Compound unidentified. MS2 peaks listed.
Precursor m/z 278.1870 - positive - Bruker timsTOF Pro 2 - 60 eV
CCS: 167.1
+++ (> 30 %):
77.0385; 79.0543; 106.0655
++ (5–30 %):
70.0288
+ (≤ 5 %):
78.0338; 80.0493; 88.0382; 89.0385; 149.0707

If [M+H]+ is correct, the neutral compound is 278.1870 - 1.0073 = 277.1797 Da.
10 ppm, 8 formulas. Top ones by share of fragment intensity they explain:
C8H23N9S 0.0 ppm, 30%
C15H23N3O2 +2.5 ppm, 100%
C8H20FN9O +8.1 ppm, 30%
Peak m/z 88.0382 is consistent with C3H6NO2+, a subformula of C15H23N3O2 but not of C8H23N9S.
Scoring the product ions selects C15H23N3O2 (mass error +2.5 ppm, RDBE 6).
Interpretation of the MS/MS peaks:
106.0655 C7H8N+, loss of C8H16N2O2
79.0543 C6H7+, loss of C9H17N3O2
77.0385 C6H5+, loss of C9H19N3O2
70.0288 C3H4NO+, loss of C12H20N2O
Assign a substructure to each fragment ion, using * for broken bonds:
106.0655 *Cc1cccc(C)n1
Answer: C15H23N3O2, CCC1(C)CN(C(=O)NCc2cccc(C)n2)CCO1
